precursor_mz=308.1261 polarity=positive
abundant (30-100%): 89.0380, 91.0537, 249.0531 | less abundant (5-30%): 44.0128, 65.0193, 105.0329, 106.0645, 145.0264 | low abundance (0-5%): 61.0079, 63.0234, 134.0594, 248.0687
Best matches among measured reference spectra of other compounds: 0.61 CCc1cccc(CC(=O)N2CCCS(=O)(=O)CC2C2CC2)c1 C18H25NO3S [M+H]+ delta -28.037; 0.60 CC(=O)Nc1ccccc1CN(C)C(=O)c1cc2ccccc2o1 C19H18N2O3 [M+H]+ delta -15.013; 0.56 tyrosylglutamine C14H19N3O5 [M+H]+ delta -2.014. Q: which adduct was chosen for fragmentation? [M+H]+. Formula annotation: C14H17F4NO2. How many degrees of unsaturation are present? 5. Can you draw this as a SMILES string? CC(C)NC(=O)c1ccc(COCC(F)(F)C(F)F)cc1. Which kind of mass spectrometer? Orbitrap ID-X. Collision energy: NCE 60.
